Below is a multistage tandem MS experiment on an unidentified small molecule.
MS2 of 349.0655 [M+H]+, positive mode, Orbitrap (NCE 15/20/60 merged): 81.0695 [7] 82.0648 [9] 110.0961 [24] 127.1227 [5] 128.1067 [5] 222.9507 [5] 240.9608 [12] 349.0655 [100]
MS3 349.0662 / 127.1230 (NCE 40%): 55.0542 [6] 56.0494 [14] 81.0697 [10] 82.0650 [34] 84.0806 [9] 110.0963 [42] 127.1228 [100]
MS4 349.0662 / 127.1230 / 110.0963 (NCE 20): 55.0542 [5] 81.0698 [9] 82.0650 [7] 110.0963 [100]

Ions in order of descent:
C15H18BrN4O+, minus C8H3BrN2O gives C7H15N2+, minus H3N gives C7H12N+
- Neutral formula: C15H17BrN4O
- What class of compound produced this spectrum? Benzenoids > Benzene and substituted derivatives > Benzoic acids and derivatives
- Structure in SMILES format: c1(C(=O)NC2CN3CCC2CC3)cc(Br)cc2[nH]cnc12
